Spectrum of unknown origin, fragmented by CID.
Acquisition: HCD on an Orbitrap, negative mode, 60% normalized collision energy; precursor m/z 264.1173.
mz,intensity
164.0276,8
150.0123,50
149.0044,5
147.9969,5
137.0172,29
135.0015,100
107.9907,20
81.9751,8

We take [M-H]-, so the intact neutral weighs 264.1173 + 1.0073 = 265.1246 Da.
5 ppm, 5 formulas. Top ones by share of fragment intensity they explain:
C12H21ClFNO2 +0.3 ppm, 86%
C13H19N3OS -1.2 ppm, 100%
C10H17F2N3O3 +2.9 ppm, 27%
Top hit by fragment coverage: C13H19N3OS [-1.2 ppm, RDBE 6]
Which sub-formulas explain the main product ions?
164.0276 C7H6N3S-, loss of C6H12O
150.0123 C6H4N3S-, loss of C7H14O
149.0044 C6H3N3S-, loss of C7H15O
147.9969 C6H2N3S-, loss of C7H16O
137.0172 C6H5N2S-, loss of C7H13NO
135.0015 C6H3N2S-, loss of C7H15NO
Pieces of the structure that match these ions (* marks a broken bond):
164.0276 *CNc1ncnc2ccsc12
150.0123 *Nc1ncnc2ccsc12
149.0044 *Nc1ncnc2ccsc12
147.9969 *Nc1ncnc2ccsc12
Result: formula C13H19N3OS, SMILES s1ccc2ncnc(NCC(O)CC(C)(C)C)c12
